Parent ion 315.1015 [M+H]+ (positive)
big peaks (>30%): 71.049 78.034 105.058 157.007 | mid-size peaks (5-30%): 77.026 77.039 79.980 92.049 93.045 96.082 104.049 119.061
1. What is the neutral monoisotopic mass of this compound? 314.0936
2. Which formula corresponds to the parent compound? C13H18N2O5S
3. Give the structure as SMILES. c1(C(=O)O)ccc(S(=O)(=O)NC(CC)C2CCCO2)cn1
4. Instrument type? Bruker timsTOF Pro 2
5. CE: 60 eV
6. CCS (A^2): 168.3
